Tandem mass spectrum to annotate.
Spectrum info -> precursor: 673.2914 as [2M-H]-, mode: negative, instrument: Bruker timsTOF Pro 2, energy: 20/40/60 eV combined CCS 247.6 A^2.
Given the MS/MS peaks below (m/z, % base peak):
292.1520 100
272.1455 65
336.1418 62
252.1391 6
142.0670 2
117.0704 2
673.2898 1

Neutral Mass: 337.1489
Precursor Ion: C36H41F4N2O6-
Fragments: 336.1418 C18H20F2NO3-, 292.1520 C17H20F2NO-, 272.1455 C17H19FNO-, 252.1391 C17H18NO-
Formula: C18H21F2NO3
Rdbe: 8
Groups: carboxylic acid, amide, benzene ring, pyrrolidine
Smiles: c1(C2(C(=O)O)CCN(C(=O)C3CCC(F)(F)CC3)C2)ccccc1
Name: 1-(4,4-difluorocyclohexanecarbonyl)-3-phenylpyrrolidine-3-carboxylic acid
